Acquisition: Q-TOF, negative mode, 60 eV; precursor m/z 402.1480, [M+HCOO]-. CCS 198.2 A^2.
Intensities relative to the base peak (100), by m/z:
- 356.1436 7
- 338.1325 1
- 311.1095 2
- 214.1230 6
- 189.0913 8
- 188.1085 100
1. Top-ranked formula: C21H24ClNO2
2. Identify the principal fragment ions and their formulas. 356.1436 C21H23ClNO2-, 214.1230 C14H16NO-, 188.1085 C12H14NO-
3. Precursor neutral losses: CH2O2 (formic acid from the adduct) to 356.1436
4. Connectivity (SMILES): O=C(NC(CCO)c1ccc(Cl)cc1)C1C2C3CC4C5C3CC2C5C41
